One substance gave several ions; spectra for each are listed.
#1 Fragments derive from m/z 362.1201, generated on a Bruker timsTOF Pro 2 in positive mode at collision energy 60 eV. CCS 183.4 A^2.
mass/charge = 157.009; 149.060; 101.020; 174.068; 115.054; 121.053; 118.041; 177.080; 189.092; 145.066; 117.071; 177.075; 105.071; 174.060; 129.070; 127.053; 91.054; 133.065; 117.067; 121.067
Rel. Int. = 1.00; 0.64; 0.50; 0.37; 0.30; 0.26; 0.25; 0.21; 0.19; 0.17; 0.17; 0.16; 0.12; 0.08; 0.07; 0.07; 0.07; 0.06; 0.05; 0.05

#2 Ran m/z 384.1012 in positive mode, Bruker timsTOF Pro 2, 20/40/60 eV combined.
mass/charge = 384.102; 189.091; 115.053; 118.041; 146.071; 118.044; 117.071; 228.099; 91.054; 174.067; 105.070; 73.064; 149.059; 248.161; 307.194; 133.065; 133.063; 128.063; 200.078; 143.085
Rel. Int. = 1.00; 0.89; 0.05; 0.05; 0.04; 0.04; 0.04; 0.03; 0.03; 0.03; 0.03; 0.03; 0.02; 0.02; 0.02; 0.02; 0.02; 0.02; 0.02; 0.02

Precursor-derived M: 361.1128 from 362.1201 as [M+H]+; 361.1120 from 384.1012 as [M+Na]+.
{"formula": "C19H17F2NO4", "fragments": "from the [M+Na]+ precursor, 228.099 C12H15NNaO2+, 189.091 C12H13O2+, 146.071 C8H11NaO+, 118.041 C8H6O+, 91.054 C7H7+", "smiles": "O=C(NC(c1ccc2c(c1)OCCO2)C1CC1)c1c(O)cc(F)cc1F"}
